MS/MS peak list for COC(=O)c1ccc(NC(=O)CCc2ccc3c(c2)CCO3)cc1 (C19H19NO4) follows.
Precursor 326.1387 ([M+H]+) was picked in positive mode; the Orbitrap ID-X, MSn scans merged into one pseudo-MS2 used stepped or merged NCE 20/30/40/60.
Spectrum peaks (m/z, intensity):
133.0647 100 C9H9O+
77.0385 22 C6H5+
79.0542 22 C6H7+
105.0698 18 C8H9+
95.0491 13 C6H7O+
152.0706 12 C8H10NO2+
103.0542 12 C8H7+
120.0442 7 C7H6NO+
51.0229 7
55.0178 6 C3H3O+
